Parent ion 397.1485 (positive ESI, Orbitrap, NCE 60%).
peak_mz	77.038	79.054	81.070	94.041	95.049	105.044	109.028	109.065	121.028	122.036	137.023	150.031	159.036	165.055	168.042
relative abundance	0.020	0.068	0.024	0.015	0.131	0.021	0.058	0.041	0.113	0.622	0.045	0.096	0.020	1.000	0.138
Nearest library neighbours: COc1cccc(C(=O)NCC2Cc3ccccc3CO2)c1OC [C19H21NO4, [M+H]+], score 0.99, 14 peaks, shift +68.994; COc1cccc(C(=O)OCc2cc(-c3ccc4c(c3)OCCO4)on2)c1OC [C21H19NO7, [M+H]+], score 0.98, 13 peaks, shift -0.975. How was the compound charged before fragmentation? [M+H]+. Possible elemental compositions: C18H19F3N4O3 (+0.8 ppm), C12H21FN6O8 (+1.9 ppm), C13H28ClF3N4S2 (+4.1 ppm); 73 CHNOPSFCl formulas within 5 ppm. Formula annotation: C18H19F3N4O3. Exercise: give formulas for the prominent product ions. 165.055 C9H9O3+, 121.028 C7H5O2+, 109.065 C7H9O+, 95.049 C6H7O+, 79.054 C6H7+. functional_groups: amide; methoxy; benzene ring; piperazine; trifluoromethyl. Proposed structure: c1cc(N2CCN(C(=O)c3cccc(OC)c3OC)CC2)nnc1C(F)(F)F.
